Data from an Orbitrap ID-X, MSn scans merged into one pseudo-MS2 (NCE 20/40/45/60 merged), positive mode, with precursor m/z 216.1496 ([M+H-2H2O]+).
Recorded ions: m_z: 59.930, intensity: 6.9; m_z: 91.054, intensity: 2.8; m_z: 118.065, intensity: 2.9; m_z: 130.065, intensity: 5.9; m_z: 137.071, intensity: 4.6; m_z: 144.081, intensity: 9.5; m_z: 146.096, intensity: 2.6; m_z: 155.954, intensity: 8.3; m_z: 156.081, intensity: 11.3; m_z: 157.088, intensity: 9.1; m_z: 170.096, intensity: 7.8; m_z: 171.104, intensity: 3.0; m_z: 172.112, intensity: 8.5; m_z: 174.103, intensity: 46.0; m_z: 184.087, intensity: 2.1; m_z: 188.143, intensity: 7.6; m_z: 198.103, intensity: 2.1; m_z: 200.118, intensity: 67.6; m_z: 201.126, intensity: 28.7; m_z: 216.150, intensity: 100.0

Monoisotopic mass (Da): 251.1634
Formula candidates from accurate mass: C13H21N3O2 (+0.3 ppm), C8H22ClN7 (+3.7 ppm), C10H22FN3O3 (-4.2 ppm)
MolecularFormula: C13H21N3O2
Does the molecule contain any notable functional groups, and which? ester; methoxy
Propose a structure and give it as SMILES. COC(=O)C1CCn2c(nnc2CC(C)(C)C)C1
